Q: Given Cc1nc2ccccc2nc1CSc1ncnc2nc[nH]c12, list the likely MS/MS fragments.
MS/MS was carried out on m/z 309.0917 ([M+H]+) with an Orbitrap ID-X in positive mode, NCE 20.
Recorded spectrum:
              m/z RelativeIntensity               ion
-----------------------------------------------------
         157.0760                 9          C10H9N2+
         175.0867                 4
         261.0885                 6
         275.1043                11
         276.1119                74
         309.0919               100        C15H13N6S+
